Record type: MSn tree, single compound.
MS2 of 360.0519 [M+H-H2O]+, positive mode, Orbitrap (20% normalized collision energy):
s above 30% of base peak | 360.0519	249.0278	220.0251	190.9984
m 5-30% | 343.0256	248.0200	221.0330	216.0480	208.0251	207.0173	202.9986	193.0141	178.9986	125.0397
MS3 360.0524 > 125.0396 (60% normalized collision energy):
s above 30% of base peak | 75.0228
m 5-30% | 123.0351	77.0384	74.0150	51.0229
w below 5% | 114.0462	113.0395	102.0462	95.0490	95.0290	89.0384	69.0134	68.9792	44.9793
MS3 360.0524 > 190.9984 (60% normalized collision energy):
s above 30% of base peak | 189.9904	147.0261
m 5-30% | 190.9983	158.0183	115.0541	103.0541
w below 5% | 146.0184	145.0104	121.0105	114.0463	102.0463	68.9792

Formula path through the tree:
C18H15FNO2S2+ -(C11H9NOS2)-> C7H6FO+
C18H15FNO2S2+ -(C8H8FNO2)-> C10H7S2+
Question: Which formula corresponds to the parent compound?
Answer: C18H16FNO3S2
Question: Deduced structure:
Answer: O=C(COc1ccccc1F)NCC(O)c1ccc(-c2cccs2)s1
